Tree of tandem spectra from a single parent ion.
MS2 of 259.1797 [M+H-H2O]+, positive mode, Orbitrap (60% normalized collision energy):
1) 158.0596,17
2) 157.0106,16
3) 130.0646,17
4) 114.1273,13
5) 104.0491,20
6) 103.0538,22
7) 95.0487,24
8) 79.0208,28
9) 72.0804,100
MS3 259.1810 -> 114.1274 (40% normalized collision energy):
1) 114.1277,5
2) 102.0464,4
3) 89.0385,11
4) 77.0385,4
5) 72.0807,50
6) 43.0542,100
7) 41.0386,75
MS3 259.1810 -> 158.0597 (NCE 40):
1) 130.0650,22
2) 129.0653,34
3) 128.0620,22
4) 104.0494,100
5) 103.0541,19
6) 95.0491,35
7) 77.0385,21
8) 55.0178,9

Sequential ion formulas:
C16H23N2O+ -(C9H7NO)-> C7H16N+
1. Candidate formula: C16H24N2O2
2. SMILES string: C1(c2ccc(OC)cc2)C(CNC(C)=O)CCCN1C
